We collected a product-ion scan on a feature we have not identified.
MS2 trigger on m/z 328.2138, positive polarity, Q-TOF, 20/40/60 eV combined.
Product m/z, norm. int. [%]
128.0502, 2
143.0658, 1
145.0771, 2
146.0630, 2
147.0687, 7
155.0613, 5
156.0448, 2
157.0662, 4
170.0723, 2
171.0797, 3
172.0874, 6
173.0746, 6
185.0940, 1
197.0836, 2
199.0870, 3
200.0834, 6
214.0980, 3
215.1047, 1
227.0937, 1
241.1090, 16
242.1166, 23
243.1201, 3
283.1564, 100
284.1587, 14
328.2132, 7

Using [M+H]+, the arithmetic 328.2138 - 1.0073 gives 327.2065 Da for M.
Tolerance 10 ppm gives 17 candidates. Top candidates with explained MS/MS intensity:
C18H25N5O +1.9 ppm, 88%
C14H30FNO6 +2.5 ppm, 67%
C17H30ClN3O -3.7 ppm, 71%
C10H29N7O3S +3.9 ppm, 75%
Top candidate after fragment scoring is C18H25N5O at +1.9 ppm with RDBE 9.
The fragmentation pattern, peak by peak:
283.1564 C16H19N4O+, loss of dimethylamine or ethylamine (C2H7N)
242.1166 C13H14N4O+, loss of C5H12N
241.1090 C13H13N4O+, loss of C5H13N
200.0834 C11H10N3O+, loss of C7H16N2
172.0874 C10H10N3+, loss of C8H16N2O
157.0662 C11H9O+, loss of C7H17N5
155.0613 C10H7N2+, loss of C8H19N3O
Confirmed: C1(N(CCN(C)C)C(=O)c2cccc(Nc3cnn(C)c3)c2)CC1 (C18H25N5O).
